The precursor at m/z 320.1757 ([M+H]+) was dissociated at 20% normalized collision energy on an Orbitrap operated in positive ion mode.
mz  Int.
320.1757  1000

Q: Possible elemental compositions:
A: C20H21N3O (-0.1 ppm), C17H22FN3O2 (-3.7 ppm), C15H21F4N3 (+4.0 ppm); 11 CHNOPSFCl formulas within 5 ppm
Q: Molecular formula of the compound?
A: C20H21N3O
